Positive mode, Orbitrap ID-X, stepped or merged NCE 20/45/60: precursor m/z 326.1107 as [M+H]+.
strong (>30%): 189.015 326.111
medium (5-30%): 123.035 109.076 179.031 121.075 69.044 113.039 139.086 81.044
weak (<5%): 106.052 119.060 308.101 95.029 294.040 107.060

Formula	C15H14F3N3O2
Groups	amide, benzene ring, imidazole, trifluoromethyl
Smiles	O=C(c1cccc(OC(F)(F)F)c1)N1CC(Cn2ccnc2)C1
